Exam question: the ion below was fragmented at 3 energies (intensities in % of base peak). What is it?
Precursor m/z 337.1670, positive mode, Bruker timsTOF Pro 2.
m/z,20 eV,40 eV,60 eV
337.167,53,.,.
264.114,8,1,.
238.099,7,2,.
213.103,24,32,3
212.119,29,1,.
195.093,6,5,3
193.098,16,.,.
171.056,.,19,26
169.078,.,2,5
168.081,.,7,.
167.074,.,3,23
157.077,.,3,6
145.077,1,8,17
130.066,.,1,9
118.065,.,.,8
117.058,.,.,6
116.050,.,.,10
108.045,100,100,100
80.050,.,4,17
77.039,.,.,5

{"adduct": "[M+H]+", "fragments": "213.103 C13H13N2O+, 212.119 C13H14N3+, 193.098 C10H13N2O2+, 171.056 C10H7N2O+, 167.074 C12H9N+, 145.077 C9H9N2+, 108.045 C6H6NO+, 80.050 C5H6N+", "formula": "C19H20N4O2", "smiles": "Cn1cccc1C(=O)NC1CCOC1c1ccnn1-c1ccccc1"}
